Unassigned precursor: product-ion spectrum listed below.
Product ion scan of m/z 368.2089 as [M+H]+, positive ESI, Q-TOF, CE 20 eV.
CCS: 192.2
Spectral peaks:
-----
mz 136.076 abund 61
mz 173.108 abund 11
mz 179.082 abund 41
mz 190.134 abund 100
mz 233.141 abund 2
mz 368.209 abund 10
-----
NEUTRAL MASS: 367.2008
FRAGMENTS: 190.134 C11H16N3+; 179.082 C9H11N2O2+; 173.108 C11H13N2+; 136.076 C8H10NO+
FORMULA: C20H25N5O2
SMILES: Cc1cc(C)c(CNC(=O)N2C3C=C(c4ccnn4C)CC2CC3)c(=O)[nH]1
